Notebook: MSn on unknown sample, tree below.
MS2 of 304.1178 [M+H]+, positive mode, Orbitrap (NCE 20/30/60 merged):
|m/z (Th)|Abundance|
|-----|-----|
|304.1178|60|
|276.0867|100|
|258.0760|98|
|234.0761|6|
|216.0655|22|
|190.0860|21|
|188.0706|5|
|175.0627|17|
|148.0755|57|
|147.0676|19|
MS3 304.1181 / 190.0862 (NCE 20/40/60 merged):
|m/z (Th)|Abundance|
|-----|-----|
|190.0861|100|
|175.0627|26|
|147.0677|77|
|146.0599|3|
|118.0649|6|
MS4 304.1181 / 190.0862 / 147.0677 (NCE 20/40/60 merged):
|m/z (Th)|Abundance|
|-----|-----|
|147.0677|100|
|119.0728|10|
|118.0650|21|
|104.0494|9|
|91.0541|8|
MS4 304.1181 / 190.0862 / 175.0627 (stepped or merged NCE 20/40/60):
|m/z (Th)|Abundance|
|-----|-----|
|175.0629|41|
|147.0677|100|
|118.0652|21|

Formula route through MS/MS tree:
C16H18NO5+, minus C5H6O3 gives C11H12NO2+, minus C2H3O gives C9H9NO+
C16H18NO5+, minus C5H6O3 gives C11H12NO2+, minus CH3 gives C10H9NO2+
{"formula": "C16H17NO5", "smiles": "CCOC(=O)c1c(O)cc(=O)n(-c2ccc(OC)cc2)c1C"}
